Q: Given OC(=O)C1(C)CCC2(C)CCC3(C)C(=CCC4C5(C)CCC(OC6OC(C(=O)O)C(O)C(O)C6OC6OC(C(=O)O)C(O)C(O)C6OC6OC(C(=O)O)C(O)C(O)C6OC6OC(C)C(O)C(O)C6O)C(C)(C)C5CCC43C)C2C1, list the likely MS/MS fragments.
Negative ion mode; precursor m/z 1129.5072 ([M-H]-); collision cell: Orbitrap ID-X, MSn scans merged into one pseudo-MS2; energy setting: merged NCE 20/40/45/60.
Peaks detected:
# M/Z;norm. int. [%]
71.0136;34
72.9928;100
85.0293;41
99.0085;17
113.0241;71
133.0138;26
321.0808;40
339.0912;19
